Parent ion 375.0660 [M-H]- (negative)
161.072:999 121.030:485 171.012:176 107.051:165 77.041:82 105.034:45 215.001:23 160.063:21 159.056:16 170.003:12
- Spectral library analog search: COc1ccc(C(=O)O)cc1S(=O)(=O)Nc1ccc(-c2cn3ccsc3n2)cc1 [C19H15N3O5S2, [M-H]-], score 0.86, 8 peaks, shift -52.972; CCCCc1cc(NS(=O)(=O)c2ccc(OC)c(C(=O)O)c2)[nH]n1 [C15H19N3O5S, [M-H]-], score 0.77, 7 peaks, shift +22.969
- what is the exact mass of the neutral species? 376.0729
- Composition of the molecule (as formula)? C17H16N2O6S
- Molecular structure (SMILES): COc1ccc(C(=O)O)cc1S(=O)(=O)Nc1ccc2c(c1)CCC(=O)N2
- Which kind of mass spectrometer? Bruker timsTOF Pro 2
- Collision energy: 40 eV
- Collision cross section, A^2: 184.9
